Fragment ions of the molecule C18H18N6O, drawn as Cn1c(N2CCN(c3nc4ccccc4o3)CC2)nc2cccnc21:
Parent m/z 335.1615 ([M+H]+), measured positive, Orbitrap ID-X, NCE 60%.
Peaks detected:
  201.114 = 12 <C11H13N4+>
  187.087 = 9 <C11H11N2O+>
  175.098 = 100 <C9H11N4+>
  173.082 = 4 <C9H9N4+>
  161.071 = 19 <C9H9N2O+>
  148.087 = 7 <C8H10N3+>
  134.071 = 12 <C7H8N3+>
  134.060 = 7
